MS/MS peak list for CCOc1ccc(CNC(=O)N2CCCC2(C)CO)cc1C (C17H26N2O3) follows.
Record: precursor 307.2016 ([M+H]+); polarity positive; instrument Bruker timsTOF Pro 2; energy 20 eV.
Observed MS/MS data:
98.097;3% [C6H12N+]  99.081;5% [C6H11O+]  116.108;68% [C6H14NO+]  121.066;5% [C8H9O+]  142.087;100% [C7H12NO2+]  149.097;41% [C10H13O+]  171.113;7% [C8H15N2O2+]  307.202;27% [C17H27N2O3+]
Ion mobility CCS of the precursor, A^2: 183.5
